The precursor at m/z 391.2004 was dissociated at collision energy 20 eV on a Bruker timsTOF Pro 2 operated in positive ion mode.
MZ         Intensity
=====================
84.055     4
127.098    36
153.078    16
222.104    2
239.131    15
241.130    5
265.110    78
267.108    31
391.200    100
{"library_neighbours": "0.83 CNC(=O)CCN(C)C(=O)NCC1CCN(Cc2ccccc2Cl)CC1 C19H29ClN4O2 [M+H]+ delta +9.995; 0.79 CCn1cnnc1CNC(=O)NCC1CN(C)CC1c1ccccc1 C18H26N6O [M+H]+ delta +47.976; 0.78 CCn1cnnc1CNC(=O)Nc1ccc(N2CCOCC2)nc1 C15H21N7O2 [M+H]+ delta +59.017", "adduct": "[M+H]+", "formula": "C19H27ClN6O", "precursor_ion": "C19H28ClN6O+", "fragments": "265.110 C14H18ClN2O+; 239.131 C13H20ClN2+; 153.078 C6H9N4O+; 127.098 C5H11N4+; 84.055 C3H6N3+", "smiles": "CC(NC(=O)NCC1CCN(Cc2ccccc2Cl)CC1)c1nncn1C"}
